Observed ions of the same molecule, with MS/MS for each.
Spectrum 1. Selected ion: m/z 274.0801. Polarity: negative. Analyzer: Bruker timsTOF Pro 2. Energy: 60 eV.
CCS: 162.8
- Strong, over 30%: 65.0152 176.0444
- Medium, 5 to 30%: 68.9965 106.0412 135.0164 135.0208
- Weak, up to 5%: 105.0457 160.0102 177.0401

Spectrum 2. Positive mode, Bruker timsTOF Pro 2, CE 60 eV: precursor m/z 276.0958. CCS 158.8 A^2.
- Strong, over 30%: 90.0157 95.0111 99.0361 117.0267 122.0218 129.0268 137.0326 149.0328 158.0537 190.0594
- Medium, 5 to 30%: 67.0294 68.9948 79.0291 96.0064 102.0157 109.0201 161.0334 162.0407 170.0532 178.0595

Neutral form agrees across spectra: 275.0874 from 274.0801 as [M-H]-, 275.0885 from 276.0958 as [M+H]+.
Q: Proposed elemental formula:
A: C11H12F3N3O2
Q: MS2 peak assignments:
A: from the [M-H]- precursor, 176.0444 C6H5F3N3-; 106.0412 C5H4N3-; 68.9965 CF3-
Q: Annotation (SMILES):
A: n1c(NCC2(C(=O)O)CC2)cc(C(F)(F)F)nc1C
Q: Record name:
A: 1-({[2-methyl-6-(trifluoromethyl)pyrimidin-4-yl]amino}methyl)cyclopropane-1-carboxylic acid
